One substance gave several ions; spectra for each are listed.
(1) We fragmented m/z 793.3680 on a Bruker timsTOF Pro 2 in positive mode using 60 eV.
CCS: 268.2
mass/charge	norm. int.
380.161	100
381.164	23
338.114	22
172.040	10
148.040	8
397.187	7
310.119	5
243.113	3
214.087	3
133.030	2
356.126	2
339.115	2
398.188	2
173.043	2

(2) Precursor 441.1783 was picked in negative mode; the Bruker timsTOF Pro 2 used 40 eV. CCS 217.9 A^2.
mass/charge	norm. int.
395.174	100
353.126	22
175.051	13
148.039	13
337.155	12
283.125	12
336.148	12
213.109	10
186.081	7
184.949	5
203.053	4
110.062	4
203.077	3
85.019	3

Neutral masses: 396.1804 from 793.3680 as [2M+H]+, 396.1801 from 441.1783 as [M+HCOO]-.
FORMULA	C21H24N4O4
FRAGMENTS	from the [2M+H]+ precursor, 397.187 C21H25N4O4+; 380.161 C21H22N3O4+; 338.114 C18H16N3O4+; 172.040 C10H6NO2+; 148.040 C8H6NO2+
SMILES	CC(C)c1cc(C(=O)N2CC3CN(C(=O)c4cccc(C(N)=O)c4)CC3C2)on1
